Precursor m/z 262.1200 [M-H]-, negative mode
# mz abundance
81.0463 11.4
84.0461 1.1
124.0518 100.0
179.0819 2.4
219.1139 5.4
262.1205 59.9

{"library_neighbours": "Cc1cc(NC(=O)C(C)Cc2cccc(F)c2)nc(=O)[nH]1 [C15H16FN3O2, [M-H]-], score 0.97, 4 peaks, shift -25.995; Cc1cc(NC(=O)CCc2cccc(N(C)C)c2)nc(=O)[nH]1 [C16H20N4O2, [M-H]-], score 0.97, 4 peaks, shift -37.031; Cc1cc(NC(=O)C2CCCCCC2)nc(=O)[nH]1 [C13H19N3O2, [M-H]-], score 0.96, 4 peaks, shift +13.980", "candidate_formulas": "C13H17N3O3 (+1.1 ppm), C8H18ClN7O (+4.3 ppm), C11H22NO4P (-5.2 ppm), C8H17F4N3O2 (+6.0 ppm), C13H17F4N (-9.3 ppm); 11 CHNOPSFCl formulas within 10 ppm", "formula": "C13H17N3O3", "fragments": "219.1139 C12H15N2O2-, 124.0518 C5H6N3O-, 81.0463 C4H5N2-", "neutral_losses": "CHNO (isocyanic acid) to 219.1139", "name": "rac-(2R,3S)-2-cyclopropyl-N-(6-methyl-2-oxo-1,2-dihydropyrimidin-4-yl)oxolane-3-carboxamide", "smiles": "Cc1cc(NC(=O)C2CCOC2C2CC2)nc(=O)[nH]1", "instrument": "Bruker timsTOF Pro 2", "collision_energy": "20/40/60 eV combined", "ccs": "165.7"}
